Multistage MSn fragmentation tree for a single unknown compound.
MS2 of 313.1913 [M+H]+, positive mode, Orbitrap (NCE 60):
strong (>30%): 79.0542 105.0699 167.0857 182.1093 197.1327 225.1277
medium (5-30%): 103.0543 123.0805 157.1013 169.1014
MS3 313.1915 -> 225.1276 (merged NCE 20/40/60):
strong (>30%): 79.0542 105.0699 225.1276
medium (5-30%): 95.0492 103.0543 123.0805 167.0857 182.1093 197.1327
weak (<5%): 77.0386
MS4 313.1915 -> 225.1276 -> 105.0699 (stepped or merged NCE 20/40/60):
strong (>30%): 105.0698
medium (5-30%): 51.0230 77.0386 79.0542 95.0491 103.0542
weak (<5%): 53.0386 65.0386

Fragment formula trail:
C19H25N2O2+ -(C3H8N2O)-> C16H17O+ -(C8H8O)-> C8H9+
{"formula": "C19H24N2O2", "smiles": "Cc1cc(C)cc(Oc2ccc(CNC(=O)C(C)N)cc2C)c1"}
